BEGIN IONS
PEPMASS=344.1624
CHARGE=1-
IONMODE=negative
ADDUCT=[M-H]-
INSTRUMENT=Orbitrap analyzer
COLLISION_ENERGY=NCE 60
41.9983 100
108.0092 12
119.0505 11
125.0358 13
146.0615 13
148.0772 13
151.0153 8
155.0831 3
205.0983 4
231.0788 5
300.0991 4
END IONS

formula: C18H23N3O4
fragments: 148.0772 C9H10NO-; 146.0615 C9H8NO-; 41.9983 CNO-
smiles: CCC1(CC)NC(=O)N(CC(=O)N2CCc3ccc(O)cc3C2)C1=O
